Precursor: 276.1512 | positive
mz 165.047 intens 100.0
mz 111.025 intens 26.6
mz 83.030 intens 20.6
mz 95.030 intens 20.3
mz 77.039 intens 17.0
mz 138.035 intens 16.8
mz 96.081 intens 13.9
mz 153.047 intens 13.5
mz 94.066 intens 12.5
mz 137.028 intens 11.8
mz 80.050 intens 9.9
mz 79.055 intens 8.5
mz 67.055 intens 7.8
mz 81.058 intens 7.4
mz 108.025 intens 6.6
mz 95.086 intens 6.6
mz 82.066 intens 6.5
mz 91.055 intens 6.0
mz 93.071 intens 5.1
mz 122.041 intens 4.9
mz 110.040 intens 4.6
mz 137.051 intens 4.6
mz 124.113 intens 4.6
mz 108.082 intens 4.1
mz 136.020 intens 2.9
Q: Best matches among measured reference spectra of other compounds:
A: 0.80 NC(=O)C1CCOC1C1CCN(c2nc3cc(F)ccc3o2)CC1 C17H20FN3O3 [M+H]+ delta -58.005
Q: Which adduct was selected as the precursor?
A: [M+H]+
Q: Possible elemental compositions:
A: C7H20ClF2N7 (+0.9 ppm), C15H18FN3O (+1.9 ppm), C14H23ClFNO (-4.7 ppm), C8H15F2N9 (+7.5 ppm); 12 CHNOPSFCl formulas within 10 ppm
Q: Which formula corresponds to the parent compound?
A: C15H18FN3O
Q: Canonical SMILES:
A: Fc1ccc2oc(N3CCC4(CCNC4)CC3)nc2c1
Q: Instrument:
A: Bruker timsTOF Pro 2
Q: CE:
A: 60 eV
Q: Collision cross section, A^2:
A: 165.5
